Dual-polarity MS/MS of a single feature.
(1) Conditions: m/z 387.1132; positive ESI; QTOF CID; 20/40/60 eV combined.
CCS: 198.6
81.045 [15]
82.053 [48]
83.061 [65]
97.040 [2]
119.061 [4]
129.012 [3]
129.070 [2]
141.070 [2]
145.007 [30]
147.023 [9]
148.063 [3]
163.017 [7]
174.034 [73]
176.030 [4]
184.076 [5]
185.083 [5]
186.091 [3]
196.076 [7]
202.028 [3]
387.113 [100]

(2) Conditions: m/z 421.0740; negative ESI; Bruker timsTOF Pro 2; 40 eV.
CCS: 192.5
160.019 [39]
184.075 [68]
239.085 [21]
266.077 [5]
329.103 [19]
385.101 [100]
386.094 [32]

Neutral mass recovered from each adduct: 386.1059 from 387.1132 as [M+H]+; 386.1046 from 421.0740 as [M+Cl]-.
FORMULA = C18H18N4O4S
FRAGMENTS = from the [M+Cl]- precursor, 385.101 C18H17N4O4S-
SMILES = Cn1cnc(S(=O)(=O)NCC(=O)Nc2ccc(Oc3ccccc3)cc2)c1
